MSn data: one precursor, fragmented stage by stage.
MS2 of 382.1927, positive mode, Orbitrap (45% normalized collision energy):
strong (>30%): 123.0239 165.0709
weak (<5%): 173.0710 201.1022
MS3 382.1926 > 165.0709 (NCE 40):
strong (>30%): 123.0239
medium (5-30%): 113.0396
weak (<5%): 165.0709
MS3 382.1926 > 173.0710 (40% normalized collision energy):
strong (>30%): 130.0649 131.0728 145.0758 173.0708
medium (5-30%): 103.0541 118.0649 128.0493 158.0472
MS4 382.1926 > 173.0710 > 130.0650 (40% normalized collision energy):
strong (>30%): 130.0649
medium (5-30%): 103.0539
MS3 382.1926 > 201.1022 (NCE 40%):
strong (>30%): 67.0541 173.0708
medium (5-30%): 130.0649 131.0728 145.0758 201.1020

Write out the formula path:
C22H25FN3O2+ -(C12H15N3O)-> C10H10FO+
C22H25FN3O2+ -(C12H16FNO)-> C10H9N2O+ -(CHNO)-> C9H8N+
C22H25FN3O2+ -(C10H12FNO)-> C12H13N2O+
adduct	[M+H]+
formula	C22H24FN3O2
smiles	O=C(CCCN1CCC(n2c(=O)[nH]c3ccccc32)CC1)c1ccc(F)cc1
name	Benperidol
